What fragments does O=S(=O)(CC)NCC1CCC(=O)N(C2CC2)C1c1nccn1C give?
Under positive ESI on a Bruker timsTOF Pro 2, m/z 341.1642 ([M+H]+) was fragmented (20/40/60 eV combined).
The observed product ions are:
341.165 ... 100% C15H25N4O3S+, 284.107 ... 70% C12H18N3O3S+, 163.088 ... 44% C6H15N2OS+, 220.145 ... 34% C12H18N3O+, 133.077 ... 31% C8H9N2+, 121.077 ... 26% C7H9N2+, 135.092 ... 19% C8H11N2+, 150.093 ... 15% C9H12NO+, 175.088 ... 14% C10H11N2O+, 232.145 ... 12% C13H18N3O+, 147.092 ... 12% C9H11N2+, 83.061 ... 8% C4H7N2+
